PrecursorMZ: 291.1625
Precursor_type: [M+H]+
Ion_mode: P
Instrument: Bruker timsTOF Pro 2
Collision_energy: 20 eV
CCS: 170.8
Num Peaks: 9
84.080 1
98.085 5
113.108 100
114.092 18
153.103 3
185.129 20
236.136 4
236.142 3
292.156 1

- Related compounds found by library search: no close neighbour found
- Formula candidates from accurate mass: C7H21ClF2N8 (+2.2 ppm), C15H19FN4O (+3.2 ppm), C9H21F3N4O3 (-4.7 ppm), C14H23FO5 (+7.8 ppm), C12H23FN4OS (-8.4 ppm); 17 CHNOPSFCl formulas within 10 ppm
- Composition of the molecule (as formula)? C15H19FN4O
- Suggested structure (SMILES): CC1CN(Cc2nc(-c3ccc(F)c(C)c3)no2)CCN1
